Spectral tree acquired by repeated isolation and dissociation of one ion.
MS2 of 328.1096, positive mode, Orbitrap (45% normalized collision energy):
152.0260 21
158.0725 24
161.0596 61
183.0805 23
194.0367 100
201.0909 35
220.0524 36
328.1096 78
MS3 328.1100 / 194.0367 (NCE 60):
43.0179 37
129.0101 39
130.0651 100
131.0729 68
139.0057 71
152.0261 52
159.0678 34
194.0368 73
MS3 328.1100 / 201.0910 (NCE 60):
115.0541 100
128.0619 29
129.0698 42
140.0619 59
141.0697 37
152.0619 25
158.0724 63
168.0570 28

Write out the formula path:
C19H19ClNO2+, minus C9H10O gives C10H9ClNO+
C19H19ClNO2+, minus C6H6ClN gives C13H13O2+
1. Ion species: [M+H]+
2. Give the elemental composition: C19H18ClNO2
3. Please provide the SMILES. COc1ccc(C2CC(=O)C=C(Nc3ccc(Cl)cc3)C2)cc1
